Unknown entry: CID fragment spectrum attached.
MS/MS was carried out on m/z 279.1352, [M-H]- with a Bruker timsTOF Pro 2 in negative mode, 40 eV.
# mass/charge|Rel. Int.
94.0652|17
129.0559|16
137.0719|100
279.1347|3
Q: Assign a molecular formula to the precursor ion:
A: C14H19N2O4-
Q: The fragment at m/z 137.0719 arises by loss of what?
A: C7H10O3
Q: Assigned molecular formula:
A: C14H20N2O4
Q: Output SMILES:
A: C1COCCC1(CNC(=O)c1ccc(C)n1C)C(=O)O
Q: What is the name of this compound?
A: 4-{[(1,5-dimethyl-1H-pyrrol-2-yl)formamido]methyl}oxane-4-carboxylic acid
